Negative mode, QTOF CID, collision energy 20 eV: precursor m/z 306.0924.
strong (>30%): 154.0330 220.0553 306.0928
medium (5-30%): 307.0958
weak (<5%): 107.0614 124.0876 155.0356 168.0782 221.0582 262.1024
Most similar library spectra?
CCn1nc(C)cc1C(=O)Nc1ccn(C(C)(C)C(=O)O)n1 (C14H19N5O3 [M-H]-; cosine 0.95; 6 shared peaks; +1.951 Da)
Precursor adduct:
[M-H]-
Formulas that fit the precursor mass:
C10H20ClF2NO5 (-0.4 ppm), C14H17N3O3S (+2.0 ppm), C13H22ClNO3S (-4.0 ppm), C11H21ClF3NOS (+4.0 ppm), C14H20ClF2NS (+7.7 ppm); 46 CHNOPSFCl formulas within 10 ppm
Neutral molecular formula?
C14H17N3O3S
Formula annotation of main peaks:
220.0553 C10H10N3OS-; 154.0330 C7H8NOS-; 107.0614 C6H7N2-
Propose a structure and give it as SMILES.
C(=O)(Nc1ccn(C(C)(C)C(=O)O)n1)C(C)c1cccs1
